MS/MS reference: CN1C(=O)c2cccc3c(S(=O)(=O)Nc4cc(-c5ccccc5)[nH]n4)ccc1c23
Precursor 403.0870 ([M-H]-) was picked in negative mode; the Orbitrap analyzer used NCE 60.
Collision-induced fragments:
STRONG (>30%): 200.072; 182.062 [C12H8NO-]
MEDIUM (5-30%): 198.057; 183.033
WEAK (<5%): 156.082 [C11H10N-]
